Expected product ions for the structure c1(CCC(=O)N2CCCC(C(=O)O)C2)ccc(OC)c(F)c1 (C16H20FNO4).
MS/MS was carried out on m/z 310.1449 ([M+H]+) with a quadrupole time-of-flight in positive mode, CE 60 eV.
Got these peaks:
139.056 ; intensité 100 | 84.081 ; intensité 51 | 77.039 ; intensité 23 | 105.034 ; intensité 16 | 112.076 ; intensité 10
96.037 ; intensité 9 | 109.045 ; intensité 8 | 124.032 ; intensité 6 | 91.054 ; intensité 4 | 138.048 ; intensité 3
Collision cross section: 170.4
